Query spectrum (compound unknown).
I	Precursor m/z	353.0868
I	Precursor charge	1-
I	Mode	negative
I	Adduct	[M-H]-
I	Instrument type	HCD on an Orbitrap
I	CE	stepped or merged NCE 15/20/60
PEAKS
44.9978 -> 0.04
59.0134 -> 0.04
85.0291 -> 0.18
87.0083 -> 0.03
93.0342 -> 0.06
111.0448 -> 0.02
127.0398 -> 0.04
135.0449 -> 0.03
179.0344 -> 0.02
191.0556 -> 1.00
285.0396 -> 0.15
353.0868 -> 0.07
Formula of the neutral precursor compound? C16H18O9. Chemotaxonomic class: Alcohols and polyols. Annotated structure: OC(=O)C1(OC(=O)C=Cc2ccc(O)c(O)c2)CC(O)C(O)C(O)C1. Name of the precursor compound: 1-Caffeoylquinic acid.
